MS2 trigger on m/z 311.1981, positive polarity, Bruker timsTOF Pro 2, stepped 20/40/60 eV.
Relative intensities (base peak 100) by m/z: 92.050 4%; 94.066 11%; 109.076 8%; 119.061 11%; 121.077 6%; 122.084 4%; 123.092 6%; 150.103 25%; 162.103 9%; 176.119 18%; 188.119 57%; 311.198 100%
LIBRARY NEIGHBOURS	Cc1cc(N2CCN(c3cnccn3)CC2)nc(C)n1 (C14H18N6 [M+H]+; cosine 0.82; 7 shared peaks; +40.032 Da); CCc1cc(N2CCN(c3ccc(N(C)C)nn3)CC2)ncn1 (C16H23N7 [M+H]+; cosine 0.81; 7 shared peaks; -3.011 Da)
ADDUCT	[M+H]+
NEUTRAL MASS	310.1906
FORMULA	C17H22N6
SMILES	Cc1cc(N2CCN(c3ccnc(C4CC4)n3)CC2)nc(C)n1
